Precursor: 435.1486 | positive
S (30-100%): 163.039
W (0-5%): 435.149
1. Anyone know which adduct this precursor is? [M+H]+
2. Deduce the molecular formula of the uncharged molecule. C23H22N4O3S
3. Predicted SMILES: Cc1cc(C)c2nc(N(CCn3cccn3)C(=O)c3ccc4c(c3)OCCO4)sc2c1
4. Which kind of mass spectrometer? Orbitrap ID-X
5. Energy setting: 20% (normalized)
